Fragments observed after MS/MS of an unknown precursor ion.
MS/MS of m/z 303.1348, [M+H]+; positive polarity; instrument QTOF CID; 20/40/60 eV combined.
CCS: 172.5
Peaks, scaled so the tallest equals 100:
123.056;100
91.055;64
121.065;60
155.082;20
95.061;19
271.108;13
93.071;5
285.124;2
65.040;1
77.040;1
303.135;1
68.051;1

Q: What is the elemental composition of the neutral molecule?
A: C16H18N2O4
Q: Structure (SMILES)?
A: COC(=O)c1[nH]c(C)cc1NC(=O)Cc1ccccc1OC
Q: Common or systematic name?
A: methyl 3-[2-(2-methoxyphenyl)acetamido]-5-methyl-1H-pyrrole-2-carboxylate
